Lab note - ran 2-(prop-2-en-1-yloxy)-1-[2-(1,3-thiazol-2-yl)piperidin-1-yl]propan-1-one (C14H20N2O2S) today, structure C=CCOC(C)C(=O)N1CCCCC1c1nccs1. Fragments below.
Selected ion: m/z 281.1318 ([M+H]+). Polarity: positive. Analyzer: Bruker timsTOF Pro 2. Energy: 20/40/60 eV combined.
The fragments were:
medium [5-30%]:
70.0652 [C4H8N+] / 82.0650 [C5H8N+] / 85.0647 [C5H9O+] / 98.0061 [C4H4NS+] / 100.0217 [C4H6NS+] / 124.0216 [C6H6NS+] / 126.0378 [C6H8NS+] / 150.0373 [C8H8NS+] / 152.0534 [C8H10NS+] / 169.0799 [C8H13N2S+] / 179.0640 [C9H11N2S+] / 182.1180 [C10H16NO2+] / 196.1336 [C11H18NO2+] / 197.0929 / 223.0905 [C11H15N2OS+]
tall [above 30% of base peak]:
84.0807 [C5H10N+] / 86.0058 [C3H4NS+] / 110.0968 [C7H12N+] / 195.0954 [C10H15N2S+] / 281.1320 [C14H21N2O2S+]
CCS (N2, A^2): 160.3
